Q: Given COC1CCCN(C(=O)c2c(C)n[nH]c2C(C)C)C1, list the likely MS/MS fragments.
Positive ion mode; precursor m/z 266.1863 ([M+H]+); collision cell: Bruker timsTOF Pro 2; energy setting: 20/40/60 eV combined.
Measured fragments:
266.1880 100 C14H24N3O2+
151.0874 54 C8H11N2O+
109.0403 10 C5H5N2O+
116.1076 6 C6H14NO+
142.0869 6 C7H12NO2+
84.0819 5 C5H10N+
123.0560 4
123.0924 4 C7H11N2+
135.0560 3 C7H7N2O+
95.0623 3
136.0638 2 C7H8N2O+
133.0767 2 C8H9N2+
CCS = 163.9
